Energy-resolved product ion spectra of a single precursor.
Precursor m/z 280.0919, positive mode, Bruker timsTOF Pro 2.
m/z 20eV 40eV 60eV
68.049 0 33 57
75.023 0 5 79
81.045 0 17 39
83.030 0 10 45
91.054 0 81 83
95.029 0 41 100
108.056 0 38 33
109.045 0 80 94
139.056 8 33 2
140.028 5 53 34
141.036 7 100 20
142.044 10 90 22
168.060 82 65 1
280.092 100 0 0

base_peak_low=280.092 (C13H15FN3OS+); base_peak_high=95.029 (C6H4F+)
{"adduct": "[M+H]+", "fragments": "142.044 C5H8N3S+, 139.056 C8H8FO+, 109.045 C7H6F+, 108.056 C5H6N3+, 95.029 C6H4F+, 91.054 C7H7+, 83.030 C5H4F+, 75.023 C6H3+", "formula": "C13H14FN3OS", "smiles": "Fc1ccccc1OCCSc1nnc(C2CC2)[nH]1"}
